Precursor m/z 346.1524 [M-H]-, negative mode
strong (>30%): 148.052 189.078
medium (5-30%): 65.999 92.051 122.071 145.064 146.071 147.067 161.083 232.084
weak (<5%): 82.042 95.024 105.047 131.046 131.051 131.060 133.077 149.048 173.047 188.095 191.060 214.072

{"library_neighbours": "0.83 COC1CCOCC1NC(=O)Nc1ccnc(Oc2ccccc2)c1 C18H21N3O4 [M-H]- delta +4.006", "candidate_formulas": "C16H21N5O4 (+0.9 ppm), C13H22FN5O5 (-2.4 ppm), C18H28Cl2FN (+4.0 ppm), C15H26ClN3O4 (-4.3 ppm), C16H24ClF2N3O (+6.0 ppm); 46 CHNOPSFCl formulas within 10 ppm", "formula": "C16H21N5O4", "smiles": "CCCOC(=O)CCNC(=O)c1cc(=O)n(-c2nc(C)cc(C)n2)[nH]1", "instrument": "Bruker timsTOF Pro 2", "collision_energy": "40 eV", "ccs": "187.8"}
